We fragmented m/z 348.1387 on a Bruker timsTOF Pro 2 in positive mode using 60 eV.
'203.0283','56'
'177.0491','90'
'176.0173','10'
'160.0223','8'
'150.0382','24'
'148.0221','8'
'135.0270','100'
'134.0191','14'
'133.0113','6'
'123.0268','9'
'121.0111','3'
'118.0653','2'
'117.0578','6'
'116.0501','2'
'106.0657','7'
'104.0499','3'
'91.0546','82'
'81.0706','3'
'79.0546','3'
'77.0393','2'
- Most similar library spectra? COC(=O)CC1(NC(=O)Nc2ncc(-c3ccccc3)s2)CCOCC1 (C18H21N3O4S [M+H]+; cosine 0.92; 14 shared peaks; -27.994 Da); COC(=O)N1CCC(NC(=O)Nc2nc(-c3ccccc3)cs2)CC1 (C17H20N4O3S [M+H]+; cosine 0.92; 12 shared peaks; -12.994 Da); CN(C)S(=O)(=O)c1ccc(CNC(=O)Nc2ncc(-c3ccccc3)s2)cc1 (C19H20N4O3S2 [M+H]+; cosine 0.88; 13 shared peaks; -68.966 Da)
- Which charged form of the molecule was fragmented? [M+H]+
- Give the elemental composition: C17H21N3O3S
- Major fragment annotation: 203.0283 C10H7N2OS+, 177.0491 C9H9N2S+, 160.0223 C9H6NS+, 106.0657 C7H8N+, 91.0546 C7H7+
- Structurally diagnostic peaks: 77.0393 = phenyl
- Assigned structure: O=C(NCC1(CO)CCOCC1)Nc1nc(-c2ccccc2)cs1
